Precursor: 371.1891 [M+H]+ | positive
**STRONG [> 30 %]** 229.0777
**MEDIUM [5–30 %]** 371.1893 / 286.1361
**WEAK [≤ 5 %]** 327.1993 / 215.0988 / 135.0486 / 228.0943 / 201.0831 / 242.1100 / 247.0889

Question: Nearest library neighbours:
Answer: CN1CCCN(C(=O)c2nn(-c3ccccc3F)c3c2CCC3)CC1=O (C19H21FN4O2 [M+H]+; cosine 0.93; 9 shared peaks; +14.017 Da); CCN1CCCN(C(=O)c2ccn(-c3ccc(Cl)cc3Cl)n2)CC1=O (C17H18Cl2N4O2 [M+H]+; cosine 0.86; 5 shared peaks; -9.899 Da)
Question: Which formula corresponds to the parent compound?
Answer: C20H23FN4O2
Question: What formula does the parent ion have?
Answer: C20H24FN4O2+
Question: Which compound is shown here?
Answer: 1-ethyl-4-[1-(2-fluorophenyl)-1H,4H,5H,6H-cyclopenta[c]pyrazole-3-carbonyl]-1,4-diazepan-2-one
Question: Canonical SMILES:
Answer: CCN1CCCN(C(=O)c2nn(-c3ccccc3F)c3c2CCC3)CC1=O
Question: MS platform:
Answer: Bruker timsTOF Pro 2
Question: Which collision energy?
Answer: 40 eV
Question: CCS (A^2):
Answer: 186.1
